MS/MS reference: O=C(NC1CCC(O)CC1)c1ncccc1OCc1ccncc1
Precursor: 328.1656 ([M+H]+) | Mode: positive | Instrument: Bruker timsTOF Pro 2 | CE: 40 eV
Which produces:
80.0500 2
81.0702 3
92.0502 26
93.0581 100
94.0297 2
108.0450 3
109.0772 3
121.0407 4
122.0238 2
130.0658 3
156.0696 5
157.0770 36
169.0761 2
184.0634 4
185.0722 54
187.0880 25
212.0828 3
213.0672 32
230.0932 3
